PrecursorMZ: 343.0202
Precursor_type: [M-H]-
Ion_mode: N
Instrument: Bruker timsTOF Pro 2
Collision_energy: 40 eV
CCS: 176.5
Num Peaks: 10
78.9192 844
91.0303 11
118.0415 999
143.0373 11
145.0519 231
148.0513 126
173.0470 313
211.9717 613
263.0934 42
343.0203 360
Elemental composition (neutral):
C15H13BrN4O
Best-matching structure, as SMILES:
Cc1cc(Br)cc(C(=O)NCc2nc3cccnc3[nH]2)c1
